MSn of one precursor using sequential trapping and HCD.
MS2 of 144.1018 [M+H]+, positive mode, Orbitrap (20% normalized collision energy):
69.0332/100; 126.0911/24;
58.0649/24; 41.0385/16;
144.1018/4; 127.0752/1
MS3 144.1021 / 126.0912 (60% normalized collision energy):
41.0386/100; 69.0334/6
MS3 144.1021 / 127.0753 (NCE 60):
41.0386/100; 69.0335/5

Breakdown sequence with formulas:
C7H14NO2+, minus H2O gives C7H12NO+
C7H14NO2+, minus H3N gives C7H11O2+
Predicted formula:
C7H13NO2
Proposed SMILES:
C=C(C)C(=O)NCC(C)O
Which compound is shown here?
N-(2-Hydroxypropyl)methacrylamide
